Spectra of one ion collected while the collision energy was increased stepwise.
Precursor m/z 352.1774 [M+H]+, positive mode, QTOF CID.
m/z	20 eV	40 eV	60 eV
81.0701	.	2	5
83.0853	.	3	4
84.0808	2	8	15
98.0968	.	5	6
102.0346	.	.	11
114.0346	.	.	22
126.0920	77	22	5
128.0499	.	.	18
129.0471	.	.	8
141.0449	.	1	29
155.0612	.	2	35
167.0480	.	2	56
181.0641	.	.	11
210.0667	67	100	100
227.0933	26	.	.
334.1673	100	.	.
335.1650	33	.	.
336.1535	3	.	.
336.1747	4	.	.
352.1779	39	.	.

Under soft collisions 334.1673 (C19H20N5O+) leads; under hard collisions 210.0667 (C12H8N3O+) leads.
{"fragments": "334.1673 C19H20N5O+; 227.0933 C12H11N4O+; 210.0667 C12H8N3O+; 155.0612 C10H7N2+; 126.0920 C7H12NO+; 102.0346 C7H4N+; 84.0808 C5H10N+", "formula": "C19H21N5O2", "smiles": "Cc1cc(C(=O)NC2CCC(=O)NC2(C)C)nn1-c1cccc(C#N)c1"}
